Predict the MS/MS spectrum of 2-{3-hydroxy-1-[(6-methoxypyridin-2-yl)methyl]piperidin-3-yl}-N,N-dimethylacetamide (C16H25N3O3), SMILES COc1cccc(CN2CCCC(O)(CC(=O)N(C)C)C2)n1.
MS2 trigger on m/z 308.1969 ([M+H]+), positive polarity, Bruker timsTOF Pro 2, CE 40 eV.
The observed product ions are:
[72.0452]=0.05 [C3H6NO+]
[77.0392]=0.04 [C6H5+]
[94.0659]=0.14 [C6H8N+]
[95.0734]=0.09 [C6H9N+]
[96.0814]=0.36 [C6H10N+]
[99.0684]=0.05 [C5H9NO+]
[122.0605]=0.71 [C7H8NO+]
[124.0759]=0.12 [C7H10NO+]
[151.0871]=0.16 [C8H11N2O+]
[152.1064]=0.21 [C9H14NO+]
[217.1341]=1.00 [C13H17N2O+]
[245.1287]=0.05 [C14H17N2O2+]
